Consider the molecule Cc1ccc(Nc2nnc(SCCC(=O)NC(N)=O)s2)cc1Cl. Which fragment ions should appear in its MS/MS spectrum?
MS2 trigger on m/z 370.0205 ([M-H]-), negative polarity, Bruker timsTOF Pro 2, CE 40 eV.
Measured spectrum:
89.9472 30
165.0225 100
196.9945 10
234.0436 10
255.9777 18
